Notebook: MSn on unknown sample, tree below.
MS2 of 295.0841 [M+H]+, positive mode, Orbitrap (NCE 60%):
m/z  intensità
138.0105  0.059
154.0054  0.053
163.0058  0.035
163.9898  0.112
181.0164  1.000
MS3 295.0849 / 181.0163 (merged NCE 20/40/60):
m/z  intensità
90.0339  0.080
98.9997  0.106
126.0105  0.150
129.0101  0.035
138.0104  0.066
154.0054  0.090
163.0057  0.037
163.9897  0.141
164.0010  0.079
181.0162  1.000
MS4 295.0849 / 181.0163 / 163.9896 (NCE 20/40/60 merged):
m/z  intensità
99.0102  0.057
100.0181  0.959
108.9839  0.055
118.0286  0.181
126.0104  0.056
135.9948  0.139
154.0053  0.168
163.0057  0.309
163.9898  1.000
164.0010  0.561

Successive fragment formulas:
C14H16ClN2O3+, minus C6H10O2 gives C8H6ClN2O+, minus H3N gives C8H3ClNO+
FORMULA	C14H15ClN2O3
SMILES	O=c1c2ccc(Cl)cc2ncn1CC1(O)CCCOC1
NAME	7-chloro-3-[(3-hydroxyoxan-3-yl)methyl]-3,4-dihydroquinazolin-4-one
